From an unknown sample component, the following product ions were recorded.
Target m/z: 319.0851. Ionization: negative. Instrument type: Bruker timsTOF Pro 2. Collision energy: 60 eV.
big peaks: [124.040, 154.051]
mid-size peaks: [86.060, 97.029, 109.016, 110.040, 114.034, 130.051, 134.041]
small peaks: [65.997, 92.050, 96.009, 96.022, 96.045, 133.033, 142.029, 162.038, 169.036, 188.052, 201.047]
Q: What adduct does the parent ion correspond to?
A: [M-H]-
Q: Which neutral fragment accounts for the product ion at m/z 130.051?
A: C9H4FN3O
Q: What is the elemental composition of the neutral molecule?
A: C14H13FN4O4
Q: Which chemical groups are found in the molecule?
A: carboxylic acid; amide; benzene ring; morpholine; aryl fluoride
Q: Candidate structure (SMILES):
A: O=C(O)C1COCCN1C(=O)c1cn(-c2ccc(F)cc2)nn1
